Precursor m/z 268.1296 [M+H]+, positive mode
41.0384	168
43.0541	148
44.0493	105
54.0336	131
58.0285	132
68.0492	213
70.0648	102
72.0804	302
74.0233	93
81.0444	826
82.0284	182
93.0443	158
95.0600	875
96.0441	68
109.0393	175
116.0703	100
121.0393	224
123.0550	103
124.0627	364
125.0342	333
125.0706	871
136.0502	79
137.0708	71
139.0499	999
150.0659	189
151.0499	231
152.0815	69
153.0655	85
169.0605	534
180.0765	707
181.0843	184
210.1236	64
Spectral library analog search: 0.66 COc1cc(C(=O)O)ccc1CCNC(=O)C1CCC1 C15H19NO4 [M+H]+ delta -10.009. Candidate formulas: C12H17N3O4 (+1.6 ppm), C15H16F3N (-4.3 ppm), C10H22NO5P (-4.6 ppm), C7H18ClN7O2 (+4.8 ppm); 8 CHNOPSFCl formulas within 5 ppm. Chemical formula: C12H17N3O4. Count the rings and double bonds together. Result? 6. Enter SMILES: CCCN(CC(=O)O)C(=O)c1cnc2n1CCOC2. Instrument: Orbitrap ID-X. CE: NCE 60%.
